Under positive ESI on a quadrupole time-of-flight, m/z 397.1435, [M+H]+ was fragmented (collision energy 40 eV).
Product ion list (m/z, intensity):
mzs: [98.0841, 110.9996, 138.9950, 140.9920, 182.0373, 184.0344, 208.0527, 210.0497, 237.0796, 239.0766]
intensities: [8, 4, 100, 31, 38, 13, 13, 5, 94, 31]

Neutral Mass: 396.1353
Precursor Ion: C21H22ClN4O2+
Fragments: 237.0796 C12H14ClN2O+; 208.0527 C11H11ClNO+; 182.0373 C9H9ClNO+; 138.9950 C7H4ClO+; 110.9996 C6H4Cl+; 98.0841 C5H10N2+
Formula: C21H21ClN4O2
Rdbe: 13
Groups: amide; tertiary amine; benzene ring; piperazine; aryl chloride
Smiles: Cc1ccccc1-c1nnc(CN2CCN(C(=O)c3cccc(Cl)c3)CC2)o1
